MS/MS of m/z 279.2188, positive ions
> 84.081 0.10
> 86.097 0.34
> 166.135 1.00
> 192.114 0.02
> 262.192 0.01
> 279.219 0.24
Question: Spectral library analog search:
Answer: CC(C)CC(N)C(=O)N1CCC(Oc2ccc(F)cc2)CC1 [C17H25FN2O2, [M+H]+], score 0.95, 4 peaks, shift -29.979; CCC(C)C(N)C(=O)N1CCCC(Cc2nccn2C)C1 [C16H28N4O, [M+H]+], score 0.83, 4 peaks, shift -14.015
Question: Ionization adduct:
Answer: [M+H]+
Question: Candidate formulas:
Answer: C12H27FN4O2 (-1.0 ppm), C15H26N4O (+3.1 ppm), C14H30O5 (+7.9 ppm), C8H23FN10 (+8.6 ppm), C12H30N4OS (-9.0 ppm); 7 CHNOPSFCl formulas within 10 ppm
Question: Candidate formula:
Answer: C15H26N4O
Question: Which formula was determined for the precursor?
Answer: C15H27N4O+
Question: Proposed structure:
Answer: CCC(C)C(N)C(=O)N1CCC(c2ccnn2C)CC1
Question: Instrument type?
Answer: Bruker timsTOF Pro 2
Question: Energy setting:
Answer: 20/40/60 eV combined
Question: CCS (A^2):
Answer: 166.1
